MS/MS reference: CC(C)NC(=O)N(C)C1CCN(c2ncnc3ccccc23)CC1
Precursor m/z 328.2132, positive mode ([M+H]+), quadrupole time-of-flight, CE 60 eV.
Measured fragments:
strong (>30%): 158.0722
medium (5-30%): 129.0457 131.0612 146.0719 157.0645
weak (<5%): 70.0653 102.0346 104.0504 141.0455 184.0875
CCS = 181.1
